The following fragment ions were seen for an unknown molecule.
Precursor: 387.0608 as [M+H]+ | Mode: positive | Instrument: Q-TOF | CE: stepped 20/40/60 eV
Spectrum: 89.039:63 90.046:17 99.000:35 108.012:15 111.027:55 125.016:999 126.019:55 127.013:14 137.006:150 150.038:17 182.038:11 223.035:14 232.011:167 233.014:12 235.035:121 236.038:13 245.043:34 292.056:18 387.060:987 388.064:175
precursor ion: C16H20ClN2O3S2+
diagnostic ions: 125.016 = chlorobenzyl
formula: C16H19ClN2O3S2
rdbe: 8
smiles: CN(Cc1cccc(Cl)c1)C(=O)c1ccc(CCNS(C)(=O)=O)s1
name: N-[(3-chlorophenyl)methyl]-5-(2-methanesulfonamidoethyl)-N-methylthiophene-2-carboxamide
